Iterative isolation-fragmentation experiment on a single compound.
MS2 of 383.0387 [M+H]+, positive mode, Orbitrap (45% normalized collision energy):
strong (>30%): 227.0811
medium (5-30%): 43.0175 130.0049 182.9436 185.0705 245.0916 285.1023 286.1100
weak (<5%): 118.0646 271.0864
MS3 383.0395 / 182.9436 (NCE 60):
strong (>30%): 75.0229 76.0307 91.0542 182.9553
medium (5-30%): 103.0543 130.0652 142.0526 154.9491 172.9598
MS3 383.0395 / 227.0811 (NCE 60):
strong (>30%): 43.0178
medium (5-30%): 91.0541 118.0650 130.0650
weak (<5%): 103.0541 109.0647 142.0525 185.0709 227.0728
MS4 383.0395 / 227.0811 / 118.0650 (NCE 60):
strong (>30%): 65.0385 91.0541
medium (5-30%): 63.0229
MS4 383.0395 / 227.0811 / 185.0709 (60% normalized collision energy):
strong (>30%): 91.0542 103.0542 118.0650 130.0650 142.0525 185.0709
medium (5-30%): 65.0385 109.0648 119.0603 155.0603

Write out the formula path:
C19H16BrN2O2+, minus C12H12N2O gives C7H4BrO+
C19H16BrN2O2+, minus C6H5Br gives C13H11N2O2+, minus C2H2O gives C11H9N2O+
Q: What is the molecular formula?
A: C19H15BrN2O2
Q: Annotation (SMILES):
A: CC(=O)c1nn(-c2cccc(C)c2)cc1C(=O)c1cccc(Br)c1
Q: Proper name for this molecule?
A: 1-[4-(3-bromobenzoyl)-1-(3-methylphenyl)-1H-pyrazol-3-yl]ethanone
